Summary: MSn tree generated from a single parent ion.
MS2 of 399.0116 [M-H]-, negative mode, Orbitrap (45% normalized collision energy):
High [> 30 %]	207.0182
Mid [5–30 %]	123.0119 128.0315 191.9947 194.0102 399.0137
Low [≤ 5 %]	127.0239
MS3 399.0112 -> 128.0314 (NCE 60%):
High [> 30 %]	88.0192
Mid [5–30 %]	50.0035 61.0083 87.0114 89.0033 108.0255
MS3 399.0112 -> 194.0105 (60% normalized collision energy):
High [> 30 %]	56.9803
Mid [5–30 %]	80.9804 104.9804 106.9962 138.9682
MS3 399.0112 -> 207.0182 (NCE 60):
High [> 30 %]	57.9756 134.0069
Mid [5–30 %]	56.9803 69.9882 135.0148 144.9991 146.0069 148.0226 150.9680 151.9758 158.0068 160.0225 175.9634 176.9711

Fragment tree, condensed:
C16H13F2N2O2S3- -(C10H9NO2S3)-> C6H4F2N-
C16H13F2N2O2S3- -(C7H5F2NO2S)-> C9H8NS2-
C16H13F2N2O2S3- -(C6H4F2NO2S)-> C10H9NS2-
formula	C16H14F2N2O2S3
smiles	c1cc(F)cc(F)c1NS(=O)(=O)c1cc(-c2csc(CC)n2)sc1C
